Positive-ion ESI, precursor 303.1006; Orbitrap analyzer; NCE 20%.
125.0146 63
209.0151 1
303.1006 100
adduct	[M+H]+
formula	C15H15ClN4O
fragments	125.0146 C7H6Cl+
smiles	CCCc1nnc2c(=O)n(Cc3ccc(Cl)cc3)ccn12
